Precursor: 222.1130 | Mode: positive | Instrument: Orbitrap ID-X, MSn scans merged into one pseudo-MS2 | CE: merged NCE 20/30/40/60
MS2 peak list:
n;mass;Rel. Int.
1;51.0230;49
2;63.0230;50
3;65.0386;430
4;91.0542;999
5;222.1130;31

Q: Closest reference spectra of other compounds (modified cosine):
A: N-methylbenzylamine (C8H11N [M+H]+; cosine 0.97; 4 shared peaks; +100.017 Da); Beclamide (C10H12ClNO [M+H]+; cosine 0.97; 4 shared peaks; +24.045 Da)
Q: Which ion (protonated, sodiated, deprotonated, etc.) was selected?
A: [M+H]+
Q: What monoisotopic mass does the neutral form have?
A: 221.1052
Q: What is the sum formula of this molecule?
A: C12H15NO3
Q: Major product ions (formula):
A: 91.0542 C7H7+, 51.0230 C4H3+
Q: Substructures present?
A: ester, ketone, primary amine, benzene ring
Q: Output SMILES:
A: NCC(=O)CCC(=O)OCc1ccccc1
Q: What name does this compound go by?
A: benzyl 5-amino-4-oxopentanoate
